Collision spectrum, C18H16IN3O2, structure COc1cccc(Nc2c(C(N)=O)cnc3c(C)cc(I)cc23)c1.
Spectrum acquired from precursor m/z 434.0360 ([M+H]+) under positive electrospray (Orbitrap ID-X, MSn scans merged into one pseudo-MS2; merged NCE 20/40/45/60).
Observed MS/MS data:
191.0728   2 / 217.0760   3
218.0838   6 / 219.0917   19
232.0631   2 / 234.0787   2
246.0786   8 / 247.0864   55
260.0942   3 / 261.1021   9
275.0814   31 / 277.0970   4
278.1049   3 / 289.0973   7
290.1050   100 / 373.9912   12
417.0094   17 / 434.0356   39
